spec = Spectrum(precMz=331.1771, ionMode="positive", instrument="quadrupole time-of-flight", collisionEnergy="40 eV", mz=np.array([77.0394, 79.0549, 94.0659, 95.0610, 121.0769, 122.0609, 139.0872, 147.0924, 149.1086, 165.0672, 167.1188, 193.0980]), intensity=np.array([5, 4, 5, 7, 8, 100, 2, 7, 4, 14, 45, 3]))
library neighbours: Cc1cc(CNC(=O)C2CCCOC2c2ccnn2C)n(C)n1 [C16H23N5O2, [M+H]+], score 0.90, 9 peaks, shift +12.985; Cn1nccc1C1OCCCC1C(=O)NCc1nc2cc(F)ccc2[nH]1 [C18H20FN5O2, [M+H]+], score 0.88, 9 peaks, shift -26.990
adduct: [M+H]+
formula: C17H22N4O3
smiles: COc1cccc(CNC(=O)C2CCCOC2c2ccnn2C)n1
